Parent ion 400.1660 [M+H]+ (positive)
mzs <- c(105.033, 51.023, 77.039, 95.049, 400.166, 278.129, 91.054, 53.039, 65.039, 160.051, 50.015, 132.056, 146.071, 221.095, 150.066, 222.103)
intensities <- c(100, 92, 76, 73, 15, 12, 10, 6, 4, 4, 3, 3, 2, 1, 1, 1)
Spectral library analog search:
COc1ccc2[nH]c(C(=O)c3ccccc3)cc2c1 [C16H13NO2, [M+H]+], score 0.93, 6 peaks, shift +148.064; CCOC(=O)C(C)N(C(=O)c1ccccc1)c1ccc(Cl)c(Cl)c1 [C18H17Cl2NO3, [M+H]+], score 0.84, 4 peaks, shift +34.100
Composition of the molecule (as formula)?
C24H21N3O3
Which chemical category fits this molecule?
Benzimidazoles
Translate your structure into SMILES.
O=C(O)c1ccc2c(c1)nc(NC(=O)c1ccccc1)n2CCCc1ccccc1
Instrument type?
Orbitrap ID-X, MSn scans merged into one pseudo-MS2
Collision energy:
NCE 20/40/45/60 merged
